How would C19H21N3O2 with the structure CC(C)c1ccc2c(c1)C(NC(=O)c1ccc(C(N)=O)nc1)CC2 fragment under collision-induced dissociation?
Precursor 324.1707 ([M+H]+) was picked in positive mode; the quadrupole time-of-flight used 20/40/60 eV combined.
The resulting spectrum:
# m/z;rel_int;annotation
324.172;100;C19H22N3O2+
307.145;28;C19H19N2O2+
279.150;34;C18H19N2O+
166.062;27;C7H8N3O2+
163.088;15;C9H11N2O+
149.035;20;C7H5N2O2+
143.086;19;C11H11+
129.070;17;C10H9+
123.056;22;C6H7N2O+
121.040;45;C6H5N2O+
117.071;14;C9H9+
78.035;16;C5H4N+
